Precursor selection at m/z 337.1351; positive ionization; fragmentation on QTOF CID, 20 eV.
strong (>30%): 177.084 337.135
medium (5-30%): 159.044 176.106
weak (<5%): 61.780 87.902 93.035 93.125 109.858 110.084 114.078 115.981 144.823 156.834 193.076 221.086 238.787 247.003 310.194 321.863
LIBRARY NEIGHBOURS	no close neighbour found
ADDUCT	[M+H-CH3OH]+
FORMULA	C21H21FN2O3
SMILES	COCc1c(C(=O)N2CCN(c3ccccc3F)CC2)oc2ccccc12
NAME	1-(2-fluorophenyl)-4-[3-(methoxymethyl)-1-benzofuran-2-carbonyl]piperazine
